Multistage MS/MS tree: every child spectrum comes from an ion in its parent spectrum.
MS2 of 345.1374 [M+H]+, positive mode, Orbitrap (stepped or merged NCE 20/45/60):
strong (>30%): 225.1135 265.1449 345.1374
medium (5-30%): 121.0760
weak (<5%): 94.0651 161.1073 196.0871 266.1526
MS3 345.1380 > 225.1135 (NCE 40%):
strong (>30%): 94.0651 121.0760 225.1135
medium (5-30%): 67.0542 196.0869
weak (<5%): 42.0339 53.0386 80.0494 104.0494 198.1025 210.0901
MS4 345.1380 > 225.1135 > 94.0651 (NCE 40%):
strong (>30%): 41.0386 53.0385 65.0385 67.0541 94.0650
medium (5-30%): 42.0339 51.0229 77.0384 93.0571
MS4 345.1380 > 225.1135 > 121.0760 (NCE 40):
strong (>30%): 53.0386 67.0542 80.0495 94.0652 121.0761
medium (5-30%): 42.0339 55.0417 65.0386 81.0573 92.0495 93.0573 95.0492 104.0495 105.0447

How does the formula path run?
C17H21N4O2S+ -(C4H8O2S)-> C13H13N4+ -(C6H4N2)-> C7H9N2+
FORMULA: C17H20N4O2S
SMILES: O=S(C)(=O)C1CCN(c2nc(-c3cccnc3)nc3c2CCC3)C1
